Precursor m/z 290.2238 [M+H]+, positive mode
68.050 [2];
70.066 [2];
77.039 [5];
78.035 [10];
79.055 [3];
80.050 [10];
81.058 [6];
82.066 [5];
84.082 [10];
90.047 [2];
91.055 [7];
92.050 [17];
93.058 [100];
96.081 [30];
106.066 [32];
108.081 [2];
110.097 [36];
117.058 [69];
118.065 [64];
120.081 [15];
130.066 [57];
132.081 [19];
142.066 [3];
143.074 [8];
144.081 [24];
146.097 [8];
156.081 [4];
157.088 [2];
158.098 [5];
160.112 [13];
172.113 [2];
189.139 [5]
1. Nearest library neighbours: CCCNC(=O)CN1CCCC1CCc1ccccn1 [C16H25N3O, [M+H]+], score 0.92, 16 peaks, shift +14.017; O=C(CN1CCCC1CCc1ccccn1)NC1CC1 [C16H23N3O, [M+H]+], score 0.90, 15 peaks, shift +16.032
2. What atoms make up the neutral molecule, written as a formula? C17H27N3O
3. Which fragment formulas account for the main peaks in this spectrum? 118.065 C8H8N+, 117.058 C8H7N+, 93.058 C6H7N+
4. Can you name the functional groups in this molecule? amide; tertiary amine; pyridine; pyrrolidine
5. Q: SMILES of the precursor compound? CCC(C)NC(=O)CN1CCCC1CCc1ccccn1
6. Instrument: Bruker timsTOF Pro 2
7. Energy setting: 60 eV
8. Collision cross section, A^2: 171.7
